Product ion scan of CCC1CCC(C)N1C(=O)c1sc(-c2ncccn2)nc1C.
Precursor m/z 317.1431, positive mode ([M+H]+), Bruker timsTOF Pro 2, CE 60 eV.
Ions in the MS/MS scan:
**+++ (over 30%)** 106.041,123.002 [C5H3N2S+],178.044 [C8H8N3S+],204.060
**++ (5 to 30%)** 70.996,79.030 [C4H3N2+],134.073,136.010 [C6H4N2S+],137.018 [C6H5N2S+],176.029 [C8H6N3S+],191.051,204.023 [C9H6N3OS+]
Collision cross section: 174.8
